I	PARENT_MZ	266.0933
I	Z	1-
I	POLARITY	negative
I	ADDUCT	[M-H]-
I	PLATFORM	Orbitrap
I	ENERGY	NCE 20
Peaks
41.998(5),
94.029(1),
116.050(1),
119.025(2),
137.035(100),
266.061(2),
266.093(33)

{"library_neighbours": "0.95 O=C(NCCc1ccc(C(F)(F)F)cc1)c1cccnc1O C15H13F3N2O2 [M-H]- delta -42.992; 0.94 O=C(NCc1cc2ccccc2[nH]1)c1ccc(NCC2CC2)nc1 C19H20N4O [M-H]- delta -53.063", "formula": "C15H13N3O2", "fragments": "137.035 C6H5N2O2-, 41.998 CNO-", "diagnostic_ions": "41.998 = cyanate", "smiles": "O=C(NCc1cc2ccccc2[nH]1)c1cc[nH]c(=O)c1"}
